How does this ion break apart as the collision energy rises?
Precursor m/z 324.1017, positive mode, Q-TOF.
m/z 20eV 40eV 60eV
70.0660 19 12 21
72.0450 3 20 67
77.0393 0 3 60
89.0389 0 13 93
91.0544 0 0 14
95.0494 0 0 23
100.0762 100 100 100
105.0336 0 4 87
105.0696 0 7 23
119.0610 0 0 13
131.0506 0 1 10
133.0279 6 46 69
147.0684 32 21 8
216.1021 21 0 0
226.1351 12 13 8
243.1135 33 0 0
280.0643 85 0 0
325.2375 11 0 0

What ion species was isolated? [M+NH4]+. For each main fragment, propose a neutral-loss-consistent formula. 280.0643 C13H14NO4S+, 100.0762 C5H10NO+, 91.0544 C7H7+, 89.0389 C7H5+, 77.0393 C6H5+, 70.0660 C4H8N+. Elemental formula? C14H14N2O4S. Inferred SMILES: CN(C1(C#N)CCOC1)S(=O)(=O)c1cc2ccccc2o1.
